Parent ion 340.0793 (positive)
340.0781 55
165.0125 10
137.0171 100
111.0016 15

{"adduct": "[M+H]+", "neutral_mass": "339.0711", "candidate_formulas": "C12H11F2N7OS (+1.9 ppm), C14H17N3O3S2 (+2.6 ppm), C9H19ClFNO9 (-3.6 ppm), C10H17N3O8S (-4.8 ppm); 91 CHNOPSFCl formulas within 10 ppm", "formula": "C14H17N3O3S2", "groups": "amide; sulfone; imidazole; thiazole", "name": "N-(1,1-dioxo-1lambda6-thiolan-3-yl)-2-{imidazo[2,1-b][1,3]thiazol-6-yl}-N-(prop-2-en-1-yl)acetamide", "smiles": "C=CCN(C(=O)Cc1cn2ccsc2n1)C1CCS(=O)(=O)C1", "instrument": "Bruker timsTOF Pro 2", "collision_energy": "stepped 20/40/60 eV", "ccs": "172.5"}
